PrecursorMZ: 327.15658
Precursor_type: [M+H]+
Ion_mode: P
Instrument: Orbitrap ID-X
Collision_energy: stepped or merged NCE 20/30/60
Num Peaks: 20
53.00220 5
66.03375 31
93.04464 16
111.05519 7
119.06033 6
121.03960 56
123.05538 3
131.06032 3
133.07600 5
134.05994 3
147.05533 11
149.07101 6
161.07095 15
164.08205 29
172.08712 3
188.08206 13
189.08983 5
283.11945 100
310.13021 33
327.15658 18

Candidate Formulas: C16H18N6O2 (+0.6 ppm), C14H31O2PS2 (-3.1 ppm), C14H23N4O3P (-4.5 ppm); 24 CHNOPSFCl formulas within 5 ppm
Formula: C16H18N6O2
Fragments: 310.13021 C16H16N5O2+; 188.08206 C10H10N3O+; 164.08205 C8H10N3O+; 161.07095 C9H9N2O+; 147.05533 C8H7N2O+; 121.03960 C6H5N2O+; 93.04464 C5H5N2+; 66.03375 C4H4N+
Smiles: Cc1ncncc1C(=O)N1CCN(c2ncccc2C(N)=O)CC1
